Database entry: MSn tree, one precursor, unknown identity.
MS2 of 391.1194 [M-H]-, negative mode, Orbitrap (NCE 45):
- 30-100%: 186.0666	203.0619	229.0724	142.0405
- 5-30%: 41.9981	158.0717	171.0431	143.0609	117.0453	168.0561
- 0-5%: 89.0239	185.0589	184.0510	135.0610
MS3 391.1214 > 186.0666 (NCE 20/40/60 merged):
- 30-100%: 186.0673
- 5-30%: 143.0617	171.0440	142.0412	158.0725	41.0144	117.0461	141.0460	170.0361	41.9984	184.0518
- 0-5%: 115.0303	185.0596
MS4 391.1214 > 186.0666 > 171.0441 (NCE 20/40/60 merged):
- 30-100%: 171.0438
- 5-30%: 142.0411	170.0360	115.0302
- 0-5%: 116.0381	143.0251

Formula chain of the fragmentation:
C21H16FN4O3- -(C11H8FNO2)-> C10H8N3O- -(CH3)-> C9H5N3O-
Formula: C21H17FN4O3
Smiles: CC1(c2cccc(-c3noc(C4CC4c4ccc(F)cc4)n3)c2)NC(=O)NC1=O
Name: 5-(3-{5-[2-(4-fluorophenyl)cyclopropyl]-1,2,4-oxadiazol-3-yl}phenyl)-5-methylimidazolidine-2,4-dione
